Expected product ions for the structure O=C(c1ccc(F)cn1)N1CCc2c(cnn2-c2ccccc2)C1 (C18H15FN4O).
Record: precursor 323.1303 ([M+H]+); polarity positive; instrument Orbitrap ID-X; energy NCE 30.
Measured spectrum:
S, > 30 %: 183.0918 [C12H11N2+]. M, 5–30 %: 323.1305 [C18H16FN4O+]	171.0917 [C11H11N2+]	153.0458 [C7H6FN2O+]. W, ≤ 5 %: 142.0299	182.0839 [C12H10N2+].
